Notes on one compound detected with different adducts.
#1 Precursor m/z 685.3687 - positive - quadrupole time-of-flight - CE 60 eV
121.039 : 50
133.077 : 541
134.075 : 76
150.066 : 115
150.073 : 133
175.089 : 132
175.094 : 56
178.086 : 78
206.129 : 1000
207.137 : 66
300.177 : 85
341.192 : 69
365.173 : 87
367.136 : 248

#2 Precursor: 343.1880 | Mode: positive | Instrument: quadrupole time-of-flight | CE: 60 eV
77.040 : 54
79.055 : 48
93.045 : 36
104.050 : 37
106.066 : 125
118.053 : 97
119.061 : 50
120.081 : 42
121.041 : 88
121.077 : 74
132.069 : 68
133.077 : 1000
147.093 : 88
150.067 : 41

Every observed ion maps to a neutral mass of 342.1807 from 685.3687 as [2M+H]+, 342.1807 from 343.1880 as [M+H]+.
What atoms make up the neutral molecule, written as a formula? C17H22N6O2. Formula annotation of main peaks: from the [M+H]+ precursor, 147.093 C9H11N2+; 133.077 C8H9N2+; 121.041 C6H5N2O+; 118.053 C7H6N2+; 106.066 C7H8N+. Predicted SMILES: Cc1ccc(C(=O)NCC2CCC(=O)N(C)C2c2cnn(C)c2)nn1.
